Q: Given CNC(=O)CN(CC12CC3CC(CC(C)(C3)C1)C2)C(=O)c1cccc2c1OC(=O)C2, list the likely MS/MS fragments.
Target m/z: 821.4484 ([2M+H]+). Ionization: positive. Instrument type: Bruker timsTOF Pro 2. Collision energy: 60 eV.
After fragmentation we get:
w (below 5%):
133.0279 [C8H5O2+],192.1757 [C13H22N+]
m (5-30%):
161.0231 [C9H5O3+],163.1486 [C12H19+]
s (above 30% of base peak):
352.1906 [C22H26NO3+],380.1870 [C23H26NO4+]
CCS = 282.4
